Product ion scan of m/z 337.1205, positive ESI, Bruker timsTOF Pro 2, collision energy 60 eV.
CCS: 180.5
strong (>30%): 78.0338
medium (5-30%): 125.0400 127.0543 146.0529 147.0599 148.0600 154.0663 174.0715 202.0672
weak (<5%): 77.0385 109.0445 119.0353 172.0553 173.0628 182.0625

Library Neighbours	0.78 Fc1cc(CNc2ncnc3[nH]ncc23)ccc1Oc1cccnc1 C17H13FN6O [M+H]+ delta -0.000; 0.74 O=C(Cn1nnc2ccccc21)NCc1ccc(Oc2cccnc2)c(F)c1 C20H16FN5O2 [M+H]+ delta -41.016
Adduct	[M+H]+
Formula	C17H13FN6O
Fragments	174.0715 C11H9FN+, 125.0400 C7H6FO+, 78.0338 C5H4N+
Smiles	Fc1cc(CNc2ncnc3nc[nH]c23)ccc1Oc1cccnc1
